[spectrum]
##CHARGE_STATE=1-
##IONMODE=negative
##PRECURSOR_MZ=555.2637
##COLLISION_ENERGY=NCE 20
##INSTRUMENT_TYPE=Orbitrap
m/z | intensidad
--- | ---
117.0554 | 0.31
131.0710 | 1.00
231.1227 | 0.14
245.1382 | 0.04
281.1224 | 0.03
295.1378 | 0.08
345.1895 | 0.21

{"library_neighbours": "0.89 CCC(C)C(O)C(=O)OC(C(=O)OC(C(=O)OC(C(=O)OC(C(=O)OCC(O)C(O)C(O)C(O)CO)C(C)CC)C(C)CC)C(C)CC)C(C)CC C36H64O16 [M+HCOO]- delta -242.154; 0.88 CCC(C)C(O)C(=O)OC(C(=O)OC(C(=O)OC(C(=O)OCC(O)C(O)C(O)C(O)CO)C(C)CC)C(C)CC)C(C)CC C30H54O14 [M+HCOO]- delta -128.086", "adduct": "[M+HCOO]-", "candidate_formulas": "C30H39ClN2O3 (+1.1 ppm), C27H43Cl2F3O (+2.3 ppm), C23H42O12 (-4.2 ppm), C31H34N4O3 (+4.7 ppm); 102 CHNOPSFCl formulas within 5 ppm", "formula": "C23H42O12", "precursor_ion": "C24H43O14-", "fragments": "345.1895 C17H29O7-; 295.1378 C12H23O8-; 281.1224 C11H21O8-; 245.1382 C12H21O5-; 231.1227 C11H19O5-; 131.0710 C6H11O3-; 117.0554 C5H9O3-", "class": "Organic acids and derivatives > Peptidomimetics > Depsipeptides", "smiles": "C(C)(CC)C(OC(=O)C(OC(=O)C(O)C(C)CC)C(C)C)C(=O)OCC(O)C(O)C(O)C(O)CO"}
